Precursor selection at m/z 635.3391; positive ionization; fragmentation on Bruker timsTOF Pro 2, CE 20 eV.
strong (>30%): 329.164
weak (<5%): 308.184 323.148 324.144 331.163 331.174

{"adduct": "[2M+Na]+", "formula": "C17H23FN2O2"}
